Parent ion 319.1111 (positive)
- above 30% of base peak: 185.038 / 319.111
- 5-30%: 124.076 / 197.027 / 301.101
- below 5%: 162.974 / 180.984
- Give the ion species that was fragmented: [M+H]+
- Which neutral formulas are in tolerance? C16H18N2O3S (0.0 ppm), C15H20ClFO4 (+1.3 ppm), C11H21F2O6P (-1.8 ppm); 33 CHNOPSFCl formulas within 5 ppm
- What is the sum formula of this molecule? C16H18N2O3S
- What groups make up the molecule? sulfonamide, benzene ring, pyridine
- Which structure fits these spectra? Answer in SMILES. Cc1cccnc1CNS(=O)(=O)c1ccc2c(c1)CC(C)O2
- Instrument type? Orbitrap ID-X
- CE: NCE 20%
